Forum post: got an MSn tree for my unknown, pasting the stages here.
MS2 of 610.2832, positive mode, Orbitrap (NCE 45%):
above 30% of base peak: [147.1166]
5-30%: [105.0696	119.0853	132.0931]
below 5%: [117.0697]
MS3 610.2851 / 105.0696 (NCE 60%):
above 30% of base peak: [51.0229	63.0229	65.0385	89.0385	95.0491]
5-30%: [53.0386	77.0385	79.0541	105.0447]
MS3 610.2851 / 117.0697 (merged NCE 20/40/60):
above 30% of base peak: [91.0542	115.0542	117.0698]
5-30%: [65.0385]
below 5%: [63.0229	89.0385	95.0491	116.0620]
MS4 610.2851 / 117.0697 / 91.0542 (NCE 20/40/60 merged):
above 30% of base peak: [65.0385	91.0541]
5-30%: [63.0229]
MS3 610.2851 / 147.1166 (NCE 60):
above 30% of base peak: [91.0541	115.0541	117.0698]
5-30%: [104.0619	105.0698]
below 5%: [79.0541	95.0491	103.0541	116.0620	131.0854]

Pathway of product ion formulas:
C35H40N5O3S+, minus C27H31N5O3S gives C8H9+
C35H40N5O3S+, minus C26H31N5O3S gives C9H9+, minus C2H2 gives C7H7+
C35H40N5O3S+, minus C24H25N5O3S gives C11H15+
What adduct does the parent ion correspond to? [M+H]+. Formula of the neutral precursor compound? C35H39N5O3S. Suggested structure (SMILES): CCn1c(CCCc2ccc(-c3ccc(NS(=O)(=O)c4ccccc4)cn3)cc2)nn(Cc2ccc(C(C)(C)C)cc2)c1=O.
